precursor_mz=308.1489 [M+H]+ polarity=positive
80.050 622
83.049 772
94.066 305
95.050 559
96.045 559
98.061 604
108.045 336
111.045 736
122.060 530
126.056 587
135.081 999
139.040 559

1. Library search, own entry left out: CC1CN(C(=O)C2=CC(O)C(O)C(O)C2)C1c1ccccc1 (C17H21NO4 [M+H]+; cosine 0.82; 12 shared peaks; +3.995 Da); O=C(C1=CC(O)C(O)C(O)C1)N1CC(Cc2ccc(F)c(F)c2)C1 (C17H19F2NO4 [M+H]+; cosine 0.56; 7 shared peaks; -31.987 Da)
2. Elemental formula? C16H21NO5
3. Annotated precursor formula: C16H22NO5+
4. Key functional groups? amide, alcohol, furan
5. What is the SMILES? CC1(C)CN(C(=O)C2=CC(O)C(O)C(O)C2)C1c1ccco1
6. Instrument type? Bruker timsTOF Pro 2
7. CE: 40 eV
8. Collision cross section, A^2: 171.8
